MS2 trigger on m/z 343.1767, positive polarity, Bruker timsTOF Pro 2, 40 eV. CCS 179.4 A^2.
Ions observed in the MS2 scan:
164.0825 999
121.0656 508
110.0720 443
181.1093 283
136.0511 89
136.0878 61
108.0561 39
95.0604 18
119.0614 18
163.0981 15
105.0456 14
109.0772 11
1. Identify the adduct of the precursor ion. [M+H]+
2. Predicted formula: C18H22N4O3
3. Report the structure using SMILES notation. COc1ccc(CCC(=O)NC2CCN(c3cnn(C)c3)C2=O)cc1
